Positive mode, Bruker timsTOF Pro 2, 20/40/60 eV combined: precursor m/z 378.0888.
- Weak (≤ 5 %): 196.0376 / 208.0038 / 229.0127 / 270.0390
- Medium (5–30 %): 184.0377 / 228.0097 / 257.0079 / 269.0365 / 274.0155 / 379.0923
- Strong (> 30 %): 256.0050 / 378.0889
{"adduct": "[M+H]+", "formula": "C18H14F3N3OS", "groups": "amide; benzene ring; pyridine; thiazole; trifluoromethyl", "smiles": "Cc1cccc(N(C)C(=O)c2csc(-c3cccc(C(F)(F)F)c3)n2)n1"}
